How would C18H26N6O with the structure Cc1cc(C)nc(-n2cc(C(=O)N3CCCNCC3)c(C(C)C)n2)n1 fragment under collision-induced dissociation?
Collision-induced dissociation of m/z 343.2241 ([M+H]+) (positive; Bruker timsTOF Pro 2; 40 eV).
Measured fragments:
82.066:3[C5H8N+] 107.061:3[C6H7N2+] 172.100:3 175.101:4[C9H11N4+] 188.120:2[C11H14N3+] 198.104:2[C12H12N3+] 215.130:36[C12H15N4+] 225.114:6[C13H13N4+] 243.125:100[C13H15N4O+]
